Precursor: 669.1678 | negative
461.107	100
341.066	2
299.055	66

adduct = [M+HCOO]-
neutral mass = 624.1690
formula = C28H32O16
class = Phenylpropanoids and polyketides > Flavonoids > Flavonoid glycosides
np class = Shikimates and Phenylpropanoids; Flavonoids; Flavonols
smiles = COc1cc(O)c2c(=O)c(OC3OC(CO)C(O)C(O)C3O)c(-c3ccc(OC4OC(CO)C(O)C(O)C4O)cc3)oc2c1
name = Complanatuside
main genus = Astragalus
instrument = Orbitrap ID-X
collision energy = 20% (normalized)
